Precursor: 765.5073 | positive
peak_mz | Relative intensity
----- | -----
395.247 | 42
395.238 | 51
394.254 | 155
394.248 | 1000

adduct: [2M+Na]+
neutral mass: 371.2573
formula: C22H33N3O2
precursor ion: C44H66N6NaO4+
instrument: Bruker timsTOF Pro 2
collision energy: 40 eV
